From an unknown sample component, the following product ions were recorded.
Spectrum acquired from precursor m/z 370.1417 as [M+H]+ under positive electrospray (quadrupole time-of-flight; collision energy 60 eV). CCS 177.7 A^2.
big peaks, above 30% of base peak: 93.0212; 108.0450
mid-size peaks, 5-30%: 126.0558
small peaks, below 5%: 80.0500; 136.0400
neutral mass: 369.1358
precursor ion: C16H24N3O5S+
fragments: 136.0400 C7H6NO2+, 108.0450 C6H6NO+, 93.0212 C5H3NO+
formula: C16H23N3O5S
rdbe: 7
groups: amide; methoxy; sulfonamide; pyridine; piperidine; morpholine
smiles: COc1cccc(C(=O)N2CCCC(S(=O)(=O)N3CCOCC3)C2)n1
